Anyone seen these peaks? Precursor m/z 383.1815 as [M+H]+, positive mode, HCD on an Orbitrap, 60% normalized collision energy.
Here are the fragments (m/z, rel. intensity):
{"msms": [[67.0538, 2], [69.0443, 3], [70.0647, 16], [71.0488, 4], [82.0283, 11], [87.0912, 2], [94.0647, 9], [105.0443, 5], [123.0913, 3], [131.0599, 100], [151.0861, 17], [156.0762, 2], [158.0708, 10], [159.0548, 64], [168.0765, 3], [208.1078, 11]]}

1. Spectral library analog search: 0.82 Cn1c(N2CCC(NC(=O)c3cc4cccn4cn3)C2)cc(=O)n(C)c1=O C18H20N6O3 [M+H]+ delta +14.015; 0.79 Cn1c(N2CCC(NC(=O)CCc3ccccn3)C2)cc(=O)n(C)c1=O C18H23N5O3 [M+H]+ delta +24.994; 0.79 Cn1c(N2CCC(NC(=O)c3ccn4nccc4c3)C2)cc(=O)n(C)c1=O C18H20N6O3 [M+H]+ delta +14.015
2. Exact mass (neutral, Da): 382.1753
3. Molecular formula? C19H22N6O3
4. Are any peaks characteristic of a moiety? 70.0647 = pyrrolinium (proline/pyrrolidine immonium)
5. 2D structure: c1cccn2cc(CC(=O)NC3CCN(c4cc(=O)n(C)c(=O)n4C)C3)nc12
